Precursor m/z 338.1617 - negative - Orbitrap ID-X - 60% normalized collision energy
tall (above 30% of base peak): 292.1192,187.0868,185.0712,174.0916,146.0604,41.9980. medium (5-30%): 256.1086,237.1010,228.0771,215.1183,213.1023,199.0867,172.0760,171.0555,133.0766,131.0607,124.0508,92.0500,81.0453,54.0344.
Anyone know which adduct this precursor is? [M-H]-. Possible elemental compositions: C15H25ClF3N3 (+0.2 ppm), C13H22ClN9 (+0.9 ppm), C18H21N5O2 (-1.6 ppm), C10H23ClFN9O (-2.5 ppm), C15H30FNO2S2 (-3.6 ppm); 18 CHNOPSFCl formulas within 5 ppm. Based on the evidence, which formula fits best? C18H21N5O2. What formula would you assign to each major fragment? 187.0868 C11H11N2O-, 185.0712 C11H9N2O-, 174.0916 C11H12NO-, 146.0604 C9H8NO-, 41.9980 CNO-. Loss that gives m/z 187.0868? C7H9N3O. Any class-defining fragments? 41.9980 = cyanate. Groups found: amide, benzene ring, pyrazole. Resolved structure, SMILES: CC(=NNC(=O)c1ccn(C)n1)c1ccc(NC(=O)C2CCC2)cc1.
